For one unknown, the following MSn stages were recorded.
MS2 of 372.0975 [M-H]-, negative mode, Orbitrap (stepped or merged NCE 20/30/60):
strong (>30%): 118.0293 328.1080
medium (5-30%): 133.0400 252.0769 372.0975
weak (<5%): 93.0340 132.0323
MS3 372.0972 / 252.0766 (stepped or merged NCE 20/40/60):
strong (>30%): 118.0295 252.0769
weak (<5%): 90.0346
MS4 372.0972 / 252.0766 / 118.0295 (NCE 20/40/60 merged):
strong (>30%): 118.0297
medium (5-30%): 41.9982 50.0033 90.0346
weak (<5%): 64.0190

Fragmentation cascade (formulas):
C21H14N3O4-, minus C7H4O2 gives C14H10N3O2-
{"formula": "C21H15N3O4", "smiles": "Oc1ccccc1-c1nc(-c2ccccc2O)nn1-c1ccc(C(=O)O)cc1", "name": "Deferasirox"}
